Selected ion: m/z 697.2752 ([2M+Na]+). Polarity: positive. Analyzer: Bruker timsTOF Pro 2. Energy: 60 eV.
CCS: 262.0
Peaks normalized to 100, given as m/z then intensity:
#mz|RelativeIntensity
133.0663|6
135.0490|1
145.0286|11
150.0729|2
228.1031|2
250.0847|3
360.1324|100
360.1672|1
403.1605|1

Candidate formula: C19H19N3O3. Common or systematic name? N-[1-(5-cyclopropyl-1,2,4-oxadiazol-3-yl)cyclopentyl]-1-benzofuran-3-carboxamide. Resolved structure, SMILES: O=C(NC1(c2noc(C3CC3)n2)CCCC1)c1coc2ccccc12.
